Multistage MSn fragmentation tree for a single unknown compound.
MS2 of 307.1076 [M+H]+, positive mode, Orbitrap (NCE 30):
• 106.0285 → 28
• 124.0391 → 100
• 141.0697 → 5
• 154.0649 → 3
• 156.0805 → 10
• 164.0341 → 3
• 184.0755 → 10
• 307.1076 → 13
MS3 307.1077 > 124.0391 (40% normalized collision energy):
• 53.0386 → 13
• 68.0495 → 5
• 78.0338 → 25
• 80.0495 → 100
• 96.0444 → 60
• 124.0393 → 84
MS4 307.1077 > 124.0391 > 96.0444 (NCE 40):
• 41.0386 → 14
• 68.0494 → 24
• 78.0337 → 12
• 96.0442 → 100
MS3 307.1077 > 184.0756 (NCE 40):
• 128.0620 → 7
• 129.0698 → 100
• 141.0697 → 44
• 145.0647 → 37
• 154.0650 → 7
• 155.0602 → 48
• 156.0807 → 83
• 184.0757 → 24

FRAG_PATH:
C18H15N2O3+ -(C12H9NO)-> C6H6NO2+ -(CO)-> C5H6NO+
C18H15N2O3+ -(C6H5NO2)-> C12H10NO+
Empirical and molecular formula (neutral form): C18H14N2O3
Structural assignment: C(=O)(OCC(=O)Nc1ccc2ccccc2c1)c1cccnc1
